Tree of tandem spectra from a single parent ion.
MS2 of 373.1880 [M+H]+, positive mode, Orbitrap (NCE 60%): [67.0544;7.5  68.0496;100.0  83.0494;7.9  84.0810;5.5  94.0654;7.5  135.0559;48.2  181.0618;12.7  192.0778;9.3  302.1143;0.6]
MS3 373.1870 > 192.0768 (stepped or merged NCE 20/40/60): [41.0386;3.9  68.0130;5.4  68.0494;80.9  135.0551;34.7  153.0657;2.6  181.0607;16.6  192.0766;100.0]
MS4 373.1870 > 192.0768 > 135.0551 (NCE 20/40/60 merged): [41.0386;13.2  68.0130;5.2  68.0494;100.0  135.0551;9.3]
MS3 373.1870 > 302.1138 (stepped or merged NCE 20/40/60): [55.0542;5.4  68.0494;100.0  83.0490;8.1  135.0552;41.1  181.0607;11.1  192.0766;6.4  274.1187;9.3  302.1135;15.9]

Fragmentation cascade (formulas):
C19H25N4O4+ -(C10H15NO2)-> C9H10N3O2+ -(C2H3NO)-> C7H7N2O+
C19H25N4O4+ -(C4H9N)-> C15H16N3O4+
Q: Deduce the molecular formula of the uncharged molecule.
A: C19H24N4O4
Q: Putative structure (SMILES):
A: O=C(c1cc(=O)[nH]c(C2CC2)n1)N1CC2COCC2(C(=O)N2CCCC2)C1
